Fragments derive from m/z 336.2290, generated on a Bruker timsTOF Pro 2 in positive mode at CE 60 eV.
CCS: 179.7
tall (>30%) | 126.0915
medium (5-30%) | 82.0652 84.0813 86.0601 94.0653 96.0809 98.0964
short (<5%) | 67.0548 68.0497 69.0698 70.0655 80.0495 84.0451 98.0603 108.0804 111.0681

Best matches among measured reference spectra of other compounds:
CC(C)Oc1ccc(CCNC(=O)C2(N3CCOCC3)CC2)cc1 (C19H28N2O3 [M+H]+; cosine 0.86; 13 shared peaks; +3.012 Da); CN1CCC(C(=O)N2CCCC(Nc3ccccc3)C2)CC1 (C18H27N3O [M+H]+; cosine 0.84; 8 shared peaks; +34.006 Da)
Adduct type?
[M+H]+
Monoisotopic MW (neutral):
335.2209
Molecular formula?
C18H29N3O3
For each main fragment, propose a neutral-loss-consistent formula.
126.0915 C7H12NO+, 98.0964 C6H12N+, 96.0809 C6H10N+, 94.0653 C6H8N+, 86.0601 C4H8NO+, 84.0813 C5H10N+, 82.0652 C5H8N+, 70.0655 C4H8N+
Which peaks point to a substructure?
84.0813 = tetrahydropyridinium (piperidine type)
Please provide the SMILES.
C1(C(=O)N2CCCC(C(=O)NCC3CC3)C2)(N2CCOCC2)CC1
